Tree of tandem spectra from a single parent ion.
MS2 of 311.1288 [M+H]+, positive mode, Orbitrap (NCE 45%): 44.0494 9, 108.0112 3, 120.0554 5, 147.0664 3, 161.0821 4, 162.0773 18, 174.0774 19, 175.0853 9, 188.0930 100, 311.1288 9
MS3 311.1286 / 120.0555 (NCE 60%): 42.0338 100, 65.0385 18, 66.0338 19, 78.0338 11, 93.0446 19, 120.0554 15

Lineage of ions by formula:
C12H19N6O2S+, minus C6H13N3O2S gives C6H6N3+
Suggest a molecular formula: C12H18N6O2S. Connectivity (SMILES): CCCS(=O)(=O)NCCNc1ccc(-n2cccn2)nn1. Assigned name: N-(2-((6-(1H-pyrazol-1-yl)pyridazin-3-yl)amino)ethyl)propane-1-sulfonamide.
